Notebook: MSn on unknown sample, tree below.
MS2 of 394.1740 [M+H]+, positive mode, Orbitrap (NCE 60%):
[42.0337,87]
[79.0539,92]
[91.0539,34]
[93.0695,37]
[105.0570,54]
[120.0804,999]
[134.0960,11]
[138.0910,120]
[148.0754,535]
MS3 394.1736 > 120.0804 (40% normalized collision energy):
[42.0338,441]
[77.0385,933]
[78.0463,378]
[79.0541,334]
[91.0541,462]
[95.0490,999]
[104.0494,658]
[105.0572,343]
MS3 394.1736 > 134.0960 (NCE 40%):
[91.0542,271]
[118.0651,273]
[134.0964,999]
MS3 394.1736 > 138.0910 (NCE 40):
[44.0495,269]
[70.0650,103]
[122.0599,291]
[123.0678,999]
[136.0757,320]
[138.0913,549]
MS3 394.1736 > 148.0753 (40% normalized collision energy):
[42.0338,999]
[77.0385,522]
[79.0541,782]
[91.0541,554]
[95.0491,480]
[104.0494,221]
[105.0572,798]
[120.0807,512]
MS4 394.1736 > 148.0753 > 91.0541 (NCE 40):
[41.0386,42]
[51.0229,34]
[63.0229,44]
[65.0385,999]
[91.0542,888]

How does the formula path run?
C20H23F3N3O2+ -(C12H13F3N2O2)-> C8H10N+
C20H23F3N3O2+ -(C11H11F3N2O2)-> C9H12N+
C20H23F3N3O2+ -(C11H13F3N2O)-> C9H10NO+ -(C2H3NO)-> C7H7+
{"formula": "C20H22F3N3O2", "smiles": "FC(F)(F)c1cccc(OCC2CCN(C(=O)c3cccc(N(C)C)c3)C2)n1"}
